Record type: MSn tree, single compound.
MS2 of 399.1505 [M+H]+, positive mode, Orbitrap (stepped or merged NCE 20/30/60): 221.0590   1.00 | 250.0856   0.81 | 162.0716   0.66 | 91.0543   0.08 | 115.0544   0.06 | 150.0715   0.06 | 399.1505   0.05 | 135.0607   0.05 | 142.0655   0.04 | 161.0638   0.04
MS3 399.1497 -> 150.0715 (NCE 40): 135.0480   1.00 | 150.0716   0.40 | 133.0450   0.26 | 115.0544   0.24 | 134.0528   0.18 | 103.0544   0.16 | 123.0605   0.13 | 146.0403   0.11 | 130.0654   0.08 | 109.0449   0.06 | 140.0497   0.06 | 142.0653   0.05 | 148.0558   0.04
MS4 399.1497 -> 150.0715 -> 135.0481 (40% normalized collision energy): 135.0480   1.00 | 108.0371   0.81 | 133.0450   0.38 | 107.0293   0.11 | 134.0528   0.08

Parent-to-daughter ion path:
C20H20F5N2O+ -(C11H11F4NO)-> C9H9FN+ -(CH3)-> C8H6FN+
1. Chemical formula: C20H19F5N2O
2. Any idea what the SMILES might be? Fc1ccc2c(CCNCc3cccc(OCC(F)(F)C(F)F)c3)c[nH]c2c1
3. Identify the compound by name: Idalopirdine
